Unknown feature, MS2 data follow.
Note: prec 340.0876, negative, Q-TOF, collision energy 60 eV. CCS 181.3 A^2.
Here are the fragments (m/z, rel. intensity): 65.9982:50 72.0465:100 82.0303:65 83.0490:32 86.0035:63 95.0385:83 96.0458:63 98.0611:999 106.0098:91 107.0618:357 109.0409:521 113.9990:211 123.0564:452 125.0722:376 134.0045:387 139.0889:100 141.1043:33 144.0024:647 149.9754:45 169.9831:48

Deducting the [M-H]- adduct from the precursor gives 340.0876 + 1.0073 = 341.0949 Da.
With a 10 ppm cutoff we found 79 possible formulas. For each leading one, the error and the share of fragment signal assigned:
C16H15N5O2S +0.7 ppm, 100%
C15H17ClFN3O3 +1.8 ppm, 100%
C14H17FN3O4P +2.4 ppm, 100%
C13H16FN5O3S -2.7 ppm, 100%
Explained-intensity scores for C15H17ClFN3O3 and C16H15N5O2S are indistinguishable; the molecular formula is C15H17ClFN3O3 (+1.8 ppm, RDBE 8).
How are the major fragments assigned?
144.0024 C6H4ClFN-, loss of C9H12N2O3
134.0045 C7HFNO-, loss of C8H15ClN2O2
125.0722 C6H9N2O-, loss of C9H7ClFNO2
123.0564 C6H7N2O-, loss of C9H9ClFNO2
109.0409 C5H5N2O-, loss of C10H11ClFNO2
107.0618 C6H7N2-, loss of C9H9ClFNO3
106.0098 C6HFN-, loss of C9H15ClN2O3
98.0611 C5H8NO-, loss of C10H8ClFN2O2
72.0465 C3H6NO-, loss of C12H10ClFN2O2
Bond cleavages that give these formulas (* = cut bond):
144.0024 *Nc1ccc(Cl)c(F)c1
134.0045 *C(=O)Nc1ccc(*)c(F)c1
106.0098 *Nc1ccc(*)c(F)c1
98.0611 *N(C)C(=O)C(*)(C)C
The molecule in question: N-(4-chloro-3-fluorophenyl)-2-oxo-2-(2,2,4-trimethyl-3-oxopiperazin-1-yl)acetamide (C15H17ClFN3O3), SMILES CN1CCN(C(=O)C(=O)Nc2ccc(Cl)c(F)c2)C(C)(C)C1=O.
